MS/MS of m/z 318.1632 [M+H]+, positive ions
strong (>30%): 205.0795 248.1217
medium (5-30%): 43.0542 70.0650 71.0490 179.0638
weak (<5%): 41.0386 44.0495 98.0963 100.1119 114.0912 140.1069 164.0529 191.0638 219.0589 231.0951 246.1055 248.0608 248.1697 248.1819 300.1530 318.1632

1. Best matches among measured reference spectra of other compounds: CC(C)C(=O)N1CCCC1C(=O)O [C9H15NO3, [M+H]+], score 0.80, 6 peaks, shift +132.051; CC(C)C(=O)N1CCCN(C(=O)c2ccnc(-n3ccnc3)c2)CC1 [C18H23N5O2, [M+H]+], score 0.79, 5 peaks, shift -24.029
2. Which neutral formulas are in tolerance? C17H23N3OS (-0.8 ppm), C9H25ClFN7S (-1.7 ppm), C14H24FN3O2S (-4.4 ppm); 14 CHNOPSFCl formulas within 5 ppm
3. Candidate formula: C17H23N3OS
4. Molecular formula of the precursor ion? C17H24N3OS+
5. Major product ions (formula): 248.1217 C13H18N3S+; 205.0795 C11H13N2S+; 179.0638 C9H11N2S+; 140.1069 C8H14NO+; 71.0490 C4H7O+; 70.0650 C4H8N+; 43.0542 C3H7+; 41.0386 C3H5+
6. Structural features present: amide, benzene ring, piperazine, thiazole
7. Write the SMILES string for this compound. C1CN(C(=O)CCC)CCN1c1nc2cc(C)cc(C)c2s1
8. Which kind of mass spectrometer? Orbitrap ID-X
9. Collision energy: NCE 45
